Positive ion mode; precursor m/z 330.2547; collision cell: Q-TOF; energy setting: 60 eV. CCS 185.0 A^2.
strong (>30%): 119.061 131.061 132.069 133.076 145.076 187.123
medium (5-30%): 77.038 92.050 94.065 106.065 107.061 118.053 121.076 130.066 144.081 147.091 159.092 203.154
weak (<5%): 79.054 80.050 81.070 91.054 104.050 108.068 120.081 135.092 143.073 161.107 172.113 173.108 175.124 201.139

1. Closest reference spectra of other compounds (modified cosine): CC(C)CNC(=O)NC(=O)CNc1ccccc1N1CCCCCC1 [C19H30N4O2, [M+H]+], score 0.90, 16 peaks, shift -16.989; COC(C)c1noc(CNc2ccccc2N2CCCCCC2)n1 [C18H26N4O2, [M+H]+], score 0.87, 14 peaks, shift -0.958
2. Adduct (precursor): [M+H]+
3. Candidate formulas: C20H31N3O (+2.2 ppm), C15H31F4N3 (+6.1 ppm), C13H28FN9 (+6.8 ppm); 8 CHNOPSFCl formulas within 10 ppm
4. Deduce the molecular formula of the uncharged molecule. C20H31N3O
5. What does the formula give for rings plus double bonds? 7
6. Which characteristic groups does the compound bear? amide; aniline nitrogen; benzene ring
7. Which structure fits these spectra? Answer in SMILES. O=C(CNc1ccccc1N1CCCCCC1)NC1CCCCC1
